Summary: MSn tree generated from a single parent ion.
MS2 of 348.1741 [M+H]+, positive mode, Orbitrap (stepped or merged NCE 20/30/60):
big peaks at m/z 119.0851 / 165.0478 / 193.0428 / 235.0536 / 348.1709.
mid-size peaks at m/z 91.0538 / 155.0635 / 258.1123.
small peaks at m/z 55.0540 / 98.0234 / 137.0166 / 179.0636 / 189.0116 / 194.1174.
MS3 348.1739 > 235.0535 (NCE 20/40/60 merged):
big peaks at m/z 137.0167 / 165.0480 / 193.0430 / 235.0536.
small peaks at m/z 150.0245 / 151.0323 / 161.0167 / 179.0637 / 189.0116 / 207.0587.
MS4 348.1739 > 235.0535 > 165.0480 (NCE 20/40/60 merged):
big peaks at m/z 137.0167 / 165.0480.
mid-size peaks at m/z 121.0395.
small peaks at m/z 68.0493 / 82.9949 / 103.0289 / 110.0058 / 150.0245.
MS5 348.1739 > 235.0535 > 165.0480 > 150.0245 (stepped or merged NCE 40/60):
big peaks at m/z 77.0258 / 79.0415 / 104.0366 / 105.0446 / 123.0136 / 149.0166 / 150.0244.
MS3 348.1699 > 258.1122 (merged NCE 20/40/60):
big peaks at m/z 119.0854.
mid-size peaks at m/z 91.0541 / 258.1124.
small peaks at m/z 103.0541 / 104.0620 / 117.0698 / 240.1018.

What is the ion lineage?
C18H26N3O2S+ -(C7H15N)-> C11H11N2O2S+ -(C3H2O2)-> C8H9N2S+ -(CH3)-> C7H6N2S+
{"formula": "C18H25N3O2S", "smiles": "CCN1C(=O)C(CC(=O)NC2CCCCCC2)Sc2ncccc21", "name": "N-CYCLOHEPTYL-2-{1-ETHYL-2-OXO-1H,2H,3H-PYRIDO[2,3-B][1,4]THIAZIN-3-YL}ACETAMIDE"}
